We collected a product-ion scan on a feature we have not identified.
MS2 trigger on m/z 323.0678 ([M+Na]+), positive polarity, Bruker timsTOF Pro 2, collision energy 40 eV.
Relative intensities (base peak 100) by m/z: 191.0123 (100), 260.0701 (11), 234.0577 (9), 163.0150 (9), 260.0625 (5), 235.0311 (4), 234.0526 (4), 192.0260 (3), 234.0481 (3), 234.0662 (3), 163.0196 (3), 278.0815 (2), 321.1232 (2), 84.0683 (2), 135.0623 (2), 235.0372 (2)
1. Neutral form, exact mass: 300.0780
2. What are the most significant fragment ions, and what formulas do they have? 234.0577 C12H12NO2S+, 191.0123 C5H7N2O4S+
3. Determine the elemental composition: C12H16N2O5S
4. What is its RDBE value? 6
5. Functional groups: carboxylic acid; amide; sulfonamide; benzene ring
6. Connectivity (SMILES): Cc1ccc(S(=O)(=O)NC(CCC(N)=O)C(=O)O)cc1
